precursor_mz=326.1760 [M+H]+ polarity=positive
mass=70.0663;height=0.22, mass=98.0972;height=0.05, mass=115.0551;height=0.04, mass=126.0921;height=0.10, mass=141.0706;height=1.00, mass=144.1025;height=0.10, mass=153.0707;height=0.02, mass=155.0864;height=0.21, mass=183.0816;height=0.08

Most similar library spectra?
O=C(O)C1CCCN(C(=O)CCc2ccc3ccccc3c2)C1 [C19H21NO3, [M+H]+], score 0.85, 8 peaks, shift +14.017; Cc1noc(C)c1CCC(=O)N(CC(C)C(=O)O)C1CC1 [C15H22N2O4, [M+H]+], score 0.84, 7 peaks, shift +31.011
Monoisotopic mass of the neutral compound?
325.1678
Which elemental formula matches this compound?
C20H23NO3
Structural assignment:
CC(CN(C(=O)CCc1ccc2ccccc2c1)C1CC1)C(=O)O
Instrument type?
Bruker timsTOF Pro 2
Energy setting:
40 eV
Collision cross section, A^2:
170.2
